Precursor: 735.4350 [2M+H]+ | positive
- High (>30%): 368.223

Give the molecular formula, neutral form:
C23H29NO3
Which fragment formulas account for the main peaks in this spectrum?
368.223 C23H30NO3+
Molecular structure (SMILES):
COc1cc(C(=O)N2CCC(Cc3ccccc3)CC2)ccc1OC(C)C
Identify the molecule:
4-benzyl-1-[3-methoxy-4-(propan-2-yloxy)benzoyl]piperidine
Which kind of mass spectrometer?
Bruker timsTOF Pro 2
Which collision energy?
40 eV
CCS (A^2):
285.5
